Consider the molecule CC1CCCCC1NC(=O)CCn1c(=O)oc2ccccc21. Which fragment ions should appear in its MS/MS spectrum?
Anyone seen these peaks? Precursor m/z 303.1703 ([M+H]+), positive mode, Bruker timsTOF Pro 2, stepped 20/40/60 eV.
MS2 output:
190.0505: 1.00 C10H8NO3+; 148.0401: 0.67 C8H6NO2+; 303.1706: 0.31 C17H23N2O3+; 77.0388: 0.22 C6H5+; 207.0770: 0.17 C10H11N2O3+
136.0400: 0.12 C7H6NO2+; 97.1018: 0.09 C7H13+; 189.0665: 0.05 C10H9N2O2+; 168.1389: 0.04 C10H18NO+; 104.0501: 0.04 C7H6N+
CCS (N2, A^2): 175.1
